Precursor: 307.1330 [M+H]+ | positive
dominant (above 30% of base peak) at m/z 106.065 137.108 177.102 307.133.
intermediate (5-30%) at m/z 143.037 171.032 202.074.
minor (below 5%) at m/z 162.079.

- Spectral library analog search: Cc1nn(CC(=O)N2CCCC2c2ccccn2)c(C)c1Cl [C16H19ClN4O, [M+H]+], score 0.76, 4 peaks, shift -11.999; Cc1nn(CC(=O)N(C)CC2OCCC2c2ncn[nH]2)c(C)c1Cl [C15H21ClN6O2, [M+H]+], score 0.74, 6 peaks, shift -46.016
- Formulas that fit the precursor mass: C15H19ClN4O (+3.2 ppm), C13H15FN6O2 (+5.5 ppm), C10H19ClF4N4 (+7.5 ppm), C14H23ClO5 (+7.6 ppm), C13H23O6P (+8.2 ppm); 43 CHNOPSFCl formulas within 10 ppm
- Top-ranked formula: C15H19ClN4O
- SMILES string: Cc1nn(CC(=O)N(C)C(C)c2ccccn2)c(C)c1Cl
- Which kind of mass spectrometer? Bruker timsTOF Pro 2
- Energy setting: 20 eV
- Collision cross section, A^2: 167.3
